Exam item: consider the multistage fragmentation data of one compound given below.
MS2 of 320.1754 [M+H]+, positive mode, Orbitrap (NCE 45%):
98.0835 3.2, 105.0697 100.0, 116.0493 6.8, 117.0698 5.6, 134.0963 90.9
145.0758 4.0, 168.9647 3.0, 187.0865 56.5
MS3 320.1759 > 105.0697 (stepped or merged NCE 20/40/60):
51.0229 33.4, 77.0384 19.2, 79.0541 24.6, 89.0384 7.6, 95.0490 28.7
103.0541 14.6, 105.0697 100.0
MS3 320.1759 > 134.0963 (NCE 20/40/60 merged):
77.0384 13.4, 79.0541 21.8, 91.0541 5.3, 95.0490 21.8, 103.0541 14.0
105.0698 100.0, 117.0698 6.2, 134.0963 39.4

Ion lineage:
C20H22N3O+ -(C12H13N3O)-> C8H9+
C20H22N3O+ -(C11H10N2O)-> C9H12N+
Write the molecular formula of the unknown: C20H21N3O
Structure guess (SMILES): Cn1c(C2CC(=O)N(CCc3ccccc3)C2)nc2ccccc21
